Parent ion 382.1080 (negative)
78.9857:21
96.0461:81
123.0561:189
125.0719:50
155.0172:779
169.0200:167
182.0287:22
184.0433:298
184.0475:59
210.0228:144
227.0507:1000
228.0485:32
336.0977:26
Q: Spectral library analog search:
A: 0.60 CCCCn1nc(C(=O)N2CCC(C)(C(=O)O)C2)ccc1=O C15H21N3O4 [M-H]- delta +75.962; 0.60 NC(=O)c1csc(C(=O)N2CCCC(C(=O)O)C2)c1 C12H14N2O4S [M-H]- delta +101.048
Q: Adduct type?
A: [M+HCOO]-
Q: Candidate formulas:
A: C9H18F3N3O7 (+0.3 ppm), C15H19N3O4S (+0.5 ppm), C16H20NO5P (+5.6 ppm); 67 CHNOPSFCl formulas within 10 ppm
Q: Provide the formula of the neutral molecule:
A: C15H19N3O4S
Q: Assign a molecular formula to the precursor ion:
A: C16H20N3O6S-
Q: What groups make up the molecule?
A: sulfone, urea, benzene ring
Q: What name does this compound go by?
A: 3-[(3,5-dimethyl-1,2-oxazol-4-yl)methyl]-1-[(4-methanesulfonylphenyl)methyl]urea
Q: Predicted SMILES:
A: Cc1noc(C)c1CNC(=O)NCc1ccc(S(C)(=O)=O)cc1
Q: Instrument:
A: Bruker timsTOF Pro 2
Q: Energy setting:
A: 40 eV
Q: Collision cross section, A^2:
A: 185.3
